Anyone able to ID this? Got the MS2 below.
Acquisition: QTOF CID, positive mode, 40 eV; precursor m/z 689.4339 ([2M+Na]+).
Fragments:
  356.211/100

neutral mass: 333.2216
precursor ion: C38H56F2N6NaO2+
fragments: 356.211 C19H28FN3NaO+
formula: C19H28FN3O
rdbe: 7
groups: amide; primary amine; tertiary amine; benzene ring; piperidine; pyrrolidine; aryl fluoride
smiles: Fc1ccc(CN2CCCC2C(=O)N2CCCC(C(C)N)C2)cc1
